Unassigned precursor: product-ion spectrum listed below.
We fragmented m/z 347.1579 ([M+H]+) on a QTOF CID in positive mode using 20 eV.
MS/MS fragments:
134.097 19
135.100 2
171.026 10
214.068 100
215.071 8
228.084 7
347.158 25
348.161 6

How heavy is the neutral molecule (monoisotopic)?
346.1493
What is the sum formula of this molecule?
C19H20F2N2O2
Which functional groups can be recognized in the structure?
amide; tertiary amine; benzene ring; piperazine
Any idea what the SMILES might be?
CN1CCN(C(=O)c2ccc(OC(F)F)cc2)C(c2ccccc2)C1
